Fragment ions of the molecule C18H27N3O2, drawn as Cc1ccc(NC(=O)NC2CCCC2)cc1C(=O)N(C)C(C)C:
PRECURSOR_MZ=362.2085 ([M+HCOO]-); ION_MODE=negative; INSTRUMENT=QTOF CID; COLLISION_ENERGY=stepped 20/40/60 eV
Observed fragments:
106.0660 4 (C7H8N-)
163.0869 8 (C9H11N2O-)
177.1405 3 (C11H17N2-)
205.1354 100 (C12H17N2O-)
316.2036 58 (C18H26N3O2-)
Ion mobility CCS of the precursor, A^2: 196.8
